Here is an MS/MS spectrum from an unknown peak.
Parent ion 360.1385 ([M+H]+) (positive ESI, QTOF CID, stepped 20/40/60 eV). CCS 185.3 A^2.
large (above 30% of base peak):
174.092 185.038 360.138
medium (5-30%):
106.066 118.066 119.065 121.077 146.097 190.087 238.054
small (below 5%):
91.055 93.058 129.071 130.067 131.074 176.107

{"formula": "C18H21N3O3S", "groups": "lactam, sulfonamide, benzene ring, pyridine", "smiles": "Cc1cc(N2CCCC2=O)ccc1S(=O)(=O)NCCc1ccccn1", "name": "2-methyl-4-(2-oxopyrrolidin-1-yl)-N-[2-(pyridin-2-yl)ethyl]benzene-1-sulfonamide"}
